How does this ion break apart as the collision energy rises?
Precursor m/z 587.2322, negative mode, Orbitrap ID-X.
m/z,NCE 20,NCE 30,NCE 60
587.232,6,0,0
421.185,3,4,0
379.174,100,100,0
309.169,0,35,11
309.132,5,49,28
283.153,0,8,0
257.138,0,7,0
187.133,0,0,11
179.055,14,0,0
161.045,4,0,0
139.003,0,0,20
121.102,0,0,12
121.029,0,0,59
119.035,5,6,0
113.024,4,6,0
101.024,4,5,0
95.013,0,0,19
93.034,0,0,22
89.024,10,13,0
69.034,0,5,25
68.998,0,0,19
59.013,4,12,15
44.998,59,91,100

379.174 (C20H27O7-) dominates at low energy and 44.998 (CHO2-) at high energy.
{"adduct": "[M+HCOO]-", "fragments": "379.174 C20H27O7-; 309.169 C17H25O5-; 309.132 C16H21O6-; 179.055 C6H11O6-; 139.003 C6H3O4-; 121.029 C7H5O2-; 95.013 C5H3O2-; 93.034 C6H5O-", "formula": "C26H38O12", "class": "Organic oxygen compounds > Organooxygen compounds > Carbohydrates and carbohydrate conjugates", "np_class": "Terpenoids; Monoterpenoids", "smiles": "CC=C1C(OC2OC(CO)C(O)C(O)C2O)OC=C2C(=O)OC3CC(C(C)CO)C(COC(=O)CC21)C3C", "name": "Jasminin"}
